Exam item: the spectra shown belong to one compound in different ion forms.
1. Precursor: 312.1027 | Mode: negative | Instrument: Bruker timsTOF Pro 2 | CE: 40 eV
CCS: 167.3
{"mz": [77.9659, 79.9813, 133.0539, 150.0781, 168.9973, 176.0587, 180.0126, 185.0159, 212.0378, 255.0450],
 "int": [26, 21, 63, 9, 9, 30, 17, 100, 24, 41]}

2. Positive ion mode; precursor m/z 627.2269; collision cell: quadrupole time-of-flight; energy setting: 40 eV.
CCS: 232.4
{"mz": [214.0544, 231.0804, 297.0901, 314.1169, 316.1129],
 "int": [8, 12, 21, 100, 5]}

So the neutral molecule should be 313.1100 from 312.1027 as [M-H]-; 313.1098 from 627.2269 as [2M+H]+.
- What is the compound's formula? C13H19N3O4S
- Note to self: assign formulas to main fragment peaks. from the [2M+H]+ precursor, 314.1169 C13H20N3O4S+, 297.0901 C13H17N2O4S+, 214.0544 C9H12NO3S+
- Record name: 1-[2-(4-methoxy-3-sulfamoylphenyl)ethyl]-3-(prop-2-en-1-yl)urea
- Putative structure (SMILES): C=CCNC(=O)NCCc1ccc(OC)c(S(N)(=O)=O)c1
